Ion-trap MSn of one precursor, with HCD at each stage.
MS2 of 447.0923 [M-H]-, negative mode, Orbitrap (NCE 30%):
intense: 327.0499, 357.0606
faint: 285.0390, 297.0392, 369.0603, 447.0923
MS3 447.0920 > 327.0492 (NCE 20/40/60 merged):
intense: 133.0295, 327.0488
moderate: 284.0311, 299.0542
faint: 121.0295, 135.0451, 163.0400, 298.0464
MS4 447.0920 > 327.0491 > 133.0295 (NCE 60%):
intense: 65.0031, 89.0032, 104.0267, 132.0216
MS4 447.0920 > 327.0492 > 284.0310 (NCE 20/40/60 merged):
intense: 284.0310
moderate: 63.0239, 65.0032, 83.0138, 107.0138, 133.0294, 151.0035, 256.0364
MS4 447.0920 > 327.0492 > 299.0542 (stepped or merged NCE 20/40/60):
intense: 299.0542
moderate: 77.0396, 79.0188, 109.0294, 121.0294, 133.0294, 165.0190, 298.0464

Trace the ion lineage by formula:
C21H19O11- -(C4H8O4)-> C17H11O7- -(C9H6O5)-> C8H5O2-
C21H19O11- -(C4H8O4)-> C17H11O7- -(C2H3O)-> C15H8O6-
C21H19O11- -(C4H8O4)-> C17H11O7- -(CO)-> C16H11O6-
{"formula": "C21H20O11", "class": "Flavonoid glycosides", "np_class": "Shikimates and Phenylpropanoids / Flavonoids / Flavones", "smiles": "c1cc(O)c(O)cc1-c1cc(=O)c2c(O)cc(O)c(C3OC(CO)C(O)C(O)C3O)c2o1", "name": "Orientin", "reported_from": "Passiflora incarnata, Vitex polygama, Trollius chinensis and others"}
